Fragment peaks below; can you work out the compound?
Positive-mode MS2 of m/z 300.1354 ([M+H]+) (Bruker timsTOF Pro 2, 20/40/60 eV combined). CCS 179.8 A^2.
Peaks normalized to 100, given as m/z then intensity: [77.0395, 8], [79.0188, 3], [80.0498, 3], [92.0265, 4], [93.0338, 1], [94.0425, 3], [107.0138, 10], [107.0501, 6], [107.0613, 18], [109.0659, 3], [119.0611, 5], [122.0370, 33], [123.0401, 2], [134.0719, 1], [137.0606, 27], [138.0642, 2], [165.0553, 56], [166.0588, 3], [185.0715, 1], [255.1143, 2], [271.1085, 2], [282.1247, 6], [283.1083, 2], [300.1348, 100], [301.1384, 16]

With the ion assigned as [M+H]+, the free molecule has mass 300.1354 - 1.0073 = 299.1281.
Got 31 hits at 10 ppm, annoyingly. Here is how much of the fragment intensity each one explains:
C13H18FN3O4 0.0 ppm, 91%
C9H17N9OS +1.5 ppm, 84%
C16H17N3O3 +3.8 ppm, 88%
C11H18ClN7O +6.6 ppm, 88%
C10H18N7O2P +7.2 ppm, 89%
Parsimony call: C16H17N3O3 (+3.8 ppm, RDBE 10) beats C13H18FN3O4, which covers the fragments equally but needs more heteroatom kinds.
Annotated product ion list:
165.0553 C9H9O3+, loss of C7H9N3
137.0606 C8H9O2+, loss of C8H9N3O
107.0613 C6H7N2+, loss of C10H11NO3
107.0501 C7H7O+, loss of C9H11N3O2
77.0395 C6H5+, loss of C10H13N3O3; phenyl
Cleavage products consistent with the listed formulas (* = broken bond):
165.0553 *C(=O)c1cc(OC)cc(OC)c1
137.0606 *c1cc(OC)cc(OC)c1
The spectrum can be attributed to 6-(3,5-dimethoxybenzoyl)-5H,6H,7H,8H-pyrido[4,3-d]pyrimidine, C16H17N3O3, COc1cc(OC)cc(C(=O)N2CCc3ncncc3C2)c1.
